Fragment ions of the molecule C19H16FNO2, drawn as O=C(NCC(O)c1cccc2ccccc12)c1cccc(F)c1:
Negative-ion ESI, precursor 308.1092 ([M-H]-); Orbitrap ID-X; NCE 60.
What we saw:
m/z 180.0457 : 10, 157.0650 : 7, 152.0508 : 6, 139.0192 : 5, 95.0296 : 100 (C6H4F-), 84.0085 : 24 (C3H2NO2-), 75.0234 : 11 (C6H3-), 41.9980 : 11 (CNO-)
